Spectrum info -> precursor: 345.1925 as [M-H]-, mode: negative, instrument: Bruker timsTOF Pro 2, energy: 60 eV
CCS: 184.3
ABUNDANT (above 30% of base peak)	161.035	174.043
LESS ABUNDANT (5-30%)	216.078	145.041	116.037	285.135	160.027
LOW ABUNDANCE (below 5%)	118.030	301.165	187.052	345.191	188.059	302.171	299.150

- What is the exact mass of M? 346.2005
- Formula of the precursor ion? C18H25N4O3-
- Determine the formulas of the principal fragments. 285.135 C15H17N4O2-, 216.078 C11H10N3O2-, 145.041 C8H5N2O-
- Fragment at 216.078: C11H10N3O2-
- Identify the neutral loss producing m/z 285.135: C3H8O
- Empirical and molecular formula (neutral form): C18H26N4O3
- Index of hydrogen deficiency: 8
- What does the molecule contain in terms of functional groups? alcohol, tertiary amine, aniline nitrogen, benzene ring, piperazine, pyrimidine
- Structure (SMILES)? CC1(C)CN(c2nc3ccccc3c(=O)n2CCO)CCN1CCO
